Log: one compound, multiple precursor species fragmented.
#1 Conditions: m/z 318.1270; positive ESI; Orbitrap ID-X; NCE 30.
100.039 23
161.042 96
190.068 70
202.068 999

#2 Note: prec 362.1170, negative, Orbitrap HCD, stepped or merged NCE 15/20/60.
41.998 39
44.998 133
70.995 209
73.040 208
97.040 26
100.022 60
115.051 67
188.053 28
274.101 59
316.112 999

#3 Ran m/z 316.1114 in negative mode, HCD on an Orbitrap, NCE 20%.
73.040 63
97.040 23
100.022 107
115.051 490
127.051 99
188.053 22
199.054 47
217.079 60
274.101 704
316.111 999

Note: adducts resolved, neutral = 317.1197 from 318.1270 as [M+H]+, 317.1188 from 362.1170 as [M+HCOO]-, 317.1187 from 316.1114 as [M-H]-.
{"formula": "C16H19N3O2S", "fragments": "from the [M-H]- precursor, 274.101 C14H16N3OS-, 127.051 C5H7N2O2-, 115.051 C4H7N2O2-, 100.022 C4H6NS-, 73.040 C2H5N2O-", "smiles": "CC(=O)NCC(=O)NCc1sc(-c2ccccc2C)nc1C"}
